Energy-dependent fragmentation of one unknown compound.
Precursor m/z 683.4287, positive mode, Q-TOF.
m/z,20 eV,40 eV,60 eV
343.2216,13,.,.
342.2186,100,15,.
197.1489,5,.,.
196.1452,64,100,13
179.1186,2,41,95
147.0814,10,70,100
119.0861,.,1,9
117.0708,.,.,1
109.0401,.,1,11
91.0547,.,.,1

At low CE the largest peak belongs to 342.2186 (C20H28N3O2+); by high CE, 147.0814 (C10H11O+) is largest.
adduct	[2M+H]+
fragments	342.2186 C20H28N3O2+; 196.1452 C10H18N3O+; 179.1186 C10H15N2O+; 147.0814 C10H11O+; 109.0401 C5H5N2O+
formula	C20H27N3O2
smiles	CCC(CC)n1nc(C(=O)NC2CCOc3c(C)cccc32)cc1C
